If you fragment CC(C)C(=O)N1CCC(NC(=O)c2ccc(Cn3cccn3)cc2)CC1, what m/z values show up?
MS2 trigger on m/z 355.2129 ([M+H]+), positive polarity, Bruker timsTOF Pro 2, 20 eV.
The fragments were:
     Product m/z    Rel. Int. [%]              ion
==================================================
         82.0653                6           C5H8N+
         84.0806                4          C5H10N+
        114.0916                5         C6H12NO+
        152.1075               25         C9H14NO+
        153.1394                3         C9H17N2+
        154.1232                5         C9H16NO+
        185.0717               72        C11H9N2O+
        285.1715               49       C16H21N4O+
        355.2133              100      C20H27N4O2+
Collision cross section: 179.0
